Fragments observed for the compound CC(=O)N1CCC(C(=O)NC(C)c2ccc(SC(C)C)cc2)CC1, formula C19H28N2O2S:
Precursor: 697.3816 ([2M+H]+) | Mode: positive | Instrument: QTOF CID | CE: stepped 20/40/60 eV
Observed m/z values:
strong (>30%): 179.089 [C11H15S+] 349.194 [C19H29N2O2S+]
medium (5-30%): 137.042 [C8H9S+] 149.060 171.113 [C8H15N2O2+]
Collision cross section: 264.7
